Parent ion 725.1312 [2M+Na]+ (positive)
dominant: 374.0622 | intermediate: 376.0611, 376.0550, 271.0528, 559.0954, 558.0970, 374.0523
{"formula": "C17H18ClNO3S", "groups": "carboxylic acid; amide; benzene ring; thiophene; aryl chloride", "name": "3-{4-[3-(5-chlorothiophen-2-yl)propanamido]phenyl}-2-methylpropanoic acid", "smiles": "CC(Cc1ccc(NC(=O)CCc2ccc(Cl)s2)cc1)C(=O)O", "instrument": "Bruker timsTOF Pro 2", "collision_energy": "60 eV", "ccs": "242.1"}
